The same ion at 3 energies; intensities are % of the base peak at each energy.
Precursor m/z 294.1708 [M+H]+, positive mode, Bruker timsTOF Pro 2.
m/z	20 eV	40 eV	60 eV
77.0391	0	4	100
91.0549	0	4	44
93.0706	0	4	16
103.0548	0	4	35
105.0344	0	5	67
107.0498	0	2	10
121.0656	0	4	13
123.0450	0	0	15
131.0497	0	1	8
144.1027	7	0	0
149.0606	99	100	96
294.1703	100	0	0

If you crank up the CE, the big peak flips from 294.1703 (C16H24NO4+) to 77.0391 (C6H5+).
1. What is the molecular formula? C16H23NO4
2. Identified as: (2S,4R)-1-[(2,3-dihydro-1,4-benzodioxin-5-yl)methyl]-4-methoxy-2-(methoxymethyl)pyrrolidine
3. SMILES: COCC1CC(OC)CN1Cc1cccc2c1OCCO2
